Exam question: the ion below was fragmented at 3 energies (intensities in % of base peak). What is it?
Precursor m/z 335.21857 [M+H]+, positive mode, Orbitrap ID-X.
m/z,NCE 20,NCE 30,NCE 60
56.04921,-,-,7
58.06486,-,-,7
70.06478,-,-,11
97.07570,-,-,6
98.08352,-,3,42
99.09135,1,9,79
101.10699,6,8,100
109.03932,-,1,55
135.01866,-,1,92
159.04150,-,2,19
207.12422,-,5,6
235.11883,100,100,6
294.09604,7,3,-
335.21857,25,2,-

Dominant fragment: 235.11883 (C11H15N4O2+) at low energy, 101.10699 (C5H13N2+) at high energy.
FRAGMENTS	235.11883 C11H15N4O2+; 135.01866 C6H3N2O2+; 109.03932 C5H5N2O+; 101.10699 C5H13N2+; 99.09135 C5H11N2+; 98.08352 C5H10N2+; 70.06478 C4H8N+
FORMULA	C16H26N6O2
SMILES	N1(C(=O)Cc2[nH]ncc2C(=O)N2CCN(C)CC2)CCN(C)CC1
